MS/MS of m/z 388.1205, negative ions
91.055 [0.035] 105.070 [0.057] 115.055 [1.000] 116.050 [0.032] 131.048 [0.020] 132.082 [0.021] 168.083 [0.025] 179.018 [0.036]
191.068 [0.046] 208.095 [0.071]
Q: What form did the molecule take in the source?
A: [M-H]-
Q: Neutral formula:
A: C18H22F3NO3S
Q: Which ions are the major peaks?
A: 116.050 C8H6N-, 115.055 C9H7-, 105.070 C8H9-, 91.055 C7H7-
Q: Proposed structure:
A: C(F)(F)(F)C1CCC(CC(=O)NC2CS(=O)(=O)Cc3ccccc32)CC1
Q: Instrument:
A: Bruker timsTOF Pro 2
Q: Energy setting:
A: 60 eV
Q: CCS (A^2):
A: 190.1
